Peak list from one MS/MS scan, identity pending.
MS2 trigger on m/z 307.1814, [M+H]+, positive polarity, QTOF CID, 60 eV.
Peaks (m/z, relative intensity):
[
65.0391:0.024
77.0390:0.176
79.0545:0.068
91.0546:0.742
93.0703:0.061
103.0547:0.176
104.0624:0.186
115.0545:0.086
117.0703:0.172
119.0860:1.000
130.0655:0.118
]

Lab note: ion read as [M+H]+, so M = 307.1814 - 1.0073 = 306.1741 Da.
Mass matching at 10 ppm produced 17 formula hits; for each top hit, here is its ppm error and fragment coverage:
C17H23FN2O2 -0.8 ppm, 100%
C18H27O2P -2.4 ppm, 96%
C20H22N2O +3.0 ppm, 100%
C13H19FN8 +8.0 ppm, 100%
C17H26N2OS -8.0 ppm, 100%
Fragment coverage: C20H22N2O equals C13H19FN8. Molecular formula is C20H22N2O (+3.0 ppm, RDBE 11).
Working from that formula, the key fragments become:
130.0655 C9H8N+, loss of C11H15NO; indolylmethyl (quinolinium)
119.0860 C9H11+, loss of C11H12N2O
117.0703 C9H9+, loss of C11H14N2O
104.0624 C8H8+, loss of C12H15N2O
103.0547 C8H7+, loss of C12H16N2O
91.0546 C7H7+, loss of C13H16N2O; benzyl/tropylium
77.0390 C6H5+, loss of C14H18N2O; phenyl
Fragments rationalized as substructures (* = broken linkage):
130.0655 *Cc1c[nH]c2ccccc12
119.0860 *Cc1ccc(C)cc1C
117.0703 *Cc1ccc(C)cc1C
104.0624 *c1ccc(C)cc1C
Note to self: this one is [nH]1cc(CC(=O)N(C)Cc2ccc(C)cc2C)c2ccccc12, C20H22N2O.
